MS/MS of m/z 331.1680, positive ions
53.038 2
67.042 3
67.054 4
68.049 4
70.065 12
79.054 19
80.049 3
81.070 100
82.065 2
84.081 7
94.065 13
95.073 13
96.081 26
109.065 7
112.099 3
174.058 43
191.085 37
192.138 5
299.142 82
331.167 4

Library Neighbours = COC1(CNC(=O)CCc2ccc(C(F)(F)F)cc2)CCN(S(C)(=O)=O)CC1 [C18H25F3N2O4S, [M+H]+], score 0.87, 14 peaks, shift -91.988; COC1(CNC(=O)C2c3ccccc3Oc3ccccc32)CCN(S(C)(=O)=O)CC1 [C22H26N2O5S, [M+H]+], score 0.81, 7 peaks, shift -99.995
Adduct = [M+H]+
Formula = C15H26N2O4S
Fragments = 299.142 C14H23N2O3S+; 191.085 C7H15N2O2S+; 174.058 C7H12NO2S+; 96.081 C6H10N+; 81.070 C6H9+
Diagnostic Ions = 84.081 = tetrahydropyridinium (piperidine type)
Smiles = COC1(CNC(=O)C2CC=CCC2)CCN(S(C)(=O)=O)CC1
Instrument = Orbitrap ID-X, MSn scans merged into one pseudo-MS2
Collision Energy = merged NCE 15/20/40/60
